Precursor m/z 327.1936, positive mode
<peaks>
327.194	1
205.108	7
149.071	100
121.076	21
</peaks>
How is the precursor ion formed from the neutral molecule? [M+H]+. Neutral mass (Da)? 326.1855. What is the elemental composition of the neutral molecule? C17H22N6O. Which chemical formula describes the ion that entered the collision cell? C17H23N6O+. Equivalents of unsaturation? 10. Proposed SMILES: Cn1ncc(C(=O)N2CCCC(c3ccnc(N)n3)C2)c1C1CC1. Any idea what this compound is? 4-[1-(5-cyclopropyl-1-methyl-1H-pyrazole-4-carbonyl)piperidin-3-yl]pyrimidin-2-amine. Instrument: Orbitrap ID-X. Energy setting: 30% (normalized).
